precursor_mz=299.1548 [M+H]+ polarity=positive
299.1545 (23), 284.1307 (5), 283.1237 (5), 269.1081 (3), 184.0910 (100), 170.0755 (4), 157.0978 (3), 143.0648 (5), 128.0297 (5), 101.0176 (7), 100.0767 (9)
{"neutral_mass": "298.1463", "candidate_formulas": "C13H22N4O2S (+3.9 ppm), C16H24FO2P (-7.6 ppm), C12H26O6S (+8.4 ppm); 29 CHNOPSFCl formulas within 10 ppm", "formula": "C13H22N4O2S", "smiles": "CN(CC(=O)N1CCOCC1)c1nc(C(C)(C)C)ns1", "instrument": "Bruker timsTOF Pro 2", "collision_energy": "40 eV"}
